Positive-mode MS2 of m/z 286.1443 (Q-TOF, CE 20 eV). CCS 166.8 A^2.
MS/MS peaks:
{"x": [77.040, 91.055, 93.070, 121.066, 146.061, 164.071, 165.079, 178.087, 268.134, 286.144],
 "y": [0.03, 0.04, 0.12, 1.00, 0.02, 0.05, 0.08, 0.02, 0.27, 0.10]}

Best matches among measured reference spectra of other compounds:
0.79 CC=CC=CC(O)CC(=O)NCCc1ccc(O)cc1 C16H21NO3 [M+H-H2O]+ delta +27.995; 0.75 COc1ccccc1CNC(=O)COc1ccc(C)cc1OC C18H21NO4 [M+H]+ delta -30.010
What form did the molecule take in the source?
[M+H]+
Anyone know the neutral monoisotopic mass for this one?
285.1365
What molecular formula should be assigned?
C17H19NO3
In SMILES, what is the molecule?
OCc1ccc(CN2CC(CO)Oc3ccccc32)cc1
